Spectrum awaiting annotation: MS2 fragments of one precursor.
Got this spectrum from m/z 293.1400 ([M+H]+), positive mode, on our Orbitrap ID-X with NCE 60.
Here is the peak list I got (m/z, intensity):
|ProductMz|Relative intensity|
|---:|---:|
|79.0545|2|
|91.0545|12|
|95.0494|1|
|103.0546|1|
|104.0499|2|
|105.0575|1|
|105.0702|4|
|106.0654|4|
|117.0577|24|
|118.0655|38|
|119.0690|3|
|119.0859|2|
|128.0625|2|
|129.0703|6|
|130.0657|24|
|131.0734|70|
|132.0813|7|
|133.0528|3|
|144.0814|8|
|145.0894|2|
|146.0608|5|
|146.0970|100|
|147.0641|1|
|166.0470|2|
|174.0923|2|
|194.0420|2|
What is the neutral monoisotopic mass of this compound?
292.1324
What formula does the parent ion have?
C17H17N4O+
Annotate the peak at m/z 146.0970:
C10H12N+
Molecular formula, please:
C17H16N4O
Annotated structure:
CC1Cc2ccccc2N1C(=O)Cn1nnc2ccccc21
Name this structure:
2-(1H-benzotriazol-1-yl)-1-(2-methyl-2,3-dihydro-1H-indol-1-yl)ethanone
